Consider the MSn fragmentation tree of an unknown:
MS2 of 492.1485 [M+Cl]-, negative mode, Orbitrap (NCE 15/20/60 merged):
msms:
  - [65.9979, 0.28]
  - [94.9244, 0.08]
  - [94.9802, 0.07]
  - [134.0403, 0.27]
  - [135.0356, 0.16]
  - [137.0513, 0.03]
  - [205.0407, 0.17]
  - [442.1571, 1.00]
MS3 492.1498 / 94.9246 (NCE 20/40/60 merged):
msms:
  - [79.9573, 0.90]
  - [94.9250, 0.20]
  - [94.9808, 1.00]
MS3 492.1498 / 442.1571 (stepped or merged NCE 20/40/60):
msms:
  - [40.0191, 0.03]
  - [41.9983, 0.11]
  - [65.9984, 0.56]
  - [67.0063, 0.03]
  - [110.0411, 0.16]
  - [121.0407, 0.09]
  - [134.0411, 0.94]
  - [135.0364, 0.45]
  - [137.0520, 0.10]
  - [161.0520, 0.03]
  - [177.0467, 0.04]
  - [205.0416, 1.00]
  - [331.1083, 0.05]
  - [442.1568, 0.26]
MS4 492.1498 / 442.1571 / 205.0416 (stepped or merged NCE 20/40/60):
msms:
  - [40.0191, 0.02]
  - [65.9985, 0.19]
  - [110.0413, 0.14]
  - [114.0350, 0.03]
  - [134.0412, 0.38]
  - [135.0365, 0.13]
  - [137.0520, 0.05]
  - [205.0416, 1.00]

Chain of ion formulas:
C27H24ClFN3O3-, minus CH3Cl gives C26H21FN3O3-, minus C16H15NO gives C10H6FN2O2-
1. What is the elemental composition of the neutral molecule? C27H24FN3O3
2. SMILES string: COc1cc(=O)n(-c2ccc(F)cc2)nc1C(=O)NCCC(c1ccccc1)c1ccccc1
